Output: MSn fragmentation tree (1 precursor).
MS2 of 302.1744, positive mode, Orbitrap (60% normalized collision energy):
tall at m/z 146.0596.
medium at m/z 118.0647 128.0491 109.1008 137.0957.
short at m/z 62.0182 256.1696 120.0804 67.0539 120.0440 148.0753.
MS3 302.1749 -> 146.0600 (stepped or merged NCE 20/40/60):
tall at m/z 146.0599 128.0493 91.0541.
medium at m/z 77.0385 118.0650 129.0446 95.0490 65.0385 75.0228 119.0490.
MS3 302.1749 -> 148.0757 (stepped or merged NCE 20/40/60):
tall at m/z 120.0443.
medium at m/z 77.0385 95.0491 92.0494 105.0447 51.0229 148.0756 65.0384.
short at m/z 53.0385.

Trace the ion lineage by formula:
C18H24NO3+ -(C9H16O2)-> C9H8NO+
C18H24NO3+ -(C9H14O2)-> C9H10NO+
1. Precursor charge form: [M+H]+
2. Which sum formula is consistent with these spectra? C18H23NO3
3. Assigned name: 3-(2,3-dihydro-1H-indol-1-ylcarbonyl)-1,2,2-trimethylcyclopentanecarboxylic acid
4. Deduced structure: CC1(C(=O)O)CCC(C(=O)N2CCc3ccccc32)C1(C)C
